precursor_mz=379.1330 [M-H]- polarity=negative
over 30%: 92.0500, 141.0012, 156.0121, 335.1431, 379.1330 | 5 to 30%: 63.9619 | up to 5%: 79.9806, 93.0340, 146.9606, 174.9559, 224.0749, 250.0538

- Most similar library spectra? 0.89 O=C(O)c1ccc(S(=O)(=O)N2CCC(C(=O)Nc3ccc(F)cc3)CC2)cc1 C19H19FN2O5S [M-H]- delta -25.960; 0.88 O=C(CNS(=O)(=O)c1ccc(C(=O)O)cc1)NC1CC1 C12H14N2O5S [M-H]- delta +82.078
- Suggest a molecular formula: C18H24N2O5S
- Annotate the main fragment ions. 335.1431 C17H23N2O3S-; 250.0538 C12H12NO3S-; 224.0749 C11H14NO2S-; 156.0121 C6H6NO2S-; 141.0012 C6H5O2S-; 92.0500 C6H6N-; 63.9619 O2S-
- RDBE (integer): 8
- Connectivity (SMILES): C=CCC(C)NC(=O)C1CCN(S(=O)(=O)c2ccc(C(=O)O)cc2)CC1
- Instrument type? Orbitrap ID-X
- Collision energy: NCE 20/30/60 merged
